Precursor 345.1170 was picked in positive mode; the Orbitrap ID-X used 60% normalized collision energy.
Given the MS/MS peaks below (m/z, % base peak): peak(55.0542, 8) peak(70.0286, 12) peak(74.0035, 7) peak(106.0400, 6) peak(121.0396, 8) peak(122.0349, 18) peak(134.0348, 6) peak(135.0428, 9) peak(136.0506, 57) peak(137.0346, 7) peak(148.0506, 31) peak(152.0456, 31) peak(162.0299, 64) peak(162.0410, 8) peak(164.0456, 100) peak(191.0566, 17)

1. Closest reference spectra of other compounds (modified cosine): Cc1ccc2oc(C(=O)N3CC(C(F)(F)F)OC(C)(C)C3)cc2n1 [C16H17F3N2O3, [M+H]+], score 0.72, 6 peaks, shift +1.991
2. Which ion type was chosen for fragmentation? [M+H]+
3. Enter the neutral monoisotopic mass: 344.1096
4. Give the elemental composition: C14H15F3N4O3
5. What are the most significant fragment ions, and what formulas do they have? 191.0566 C8H7N4O2+; 164.0456 C7H6N3O2+; 162.0299 C7H4N3O2+; 136.0506 C6H6N3O+; 135.0428 C6H5N3O+; 134.0348 C6H4N3O+; 70.0286 C3H4NO+; 55.0542 C4H7+
6. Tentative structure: C1N(C(=O)c2cnc3[nH]c(=O)[nH]c3c2)CC(C(F)(F)F)OC1(C)C
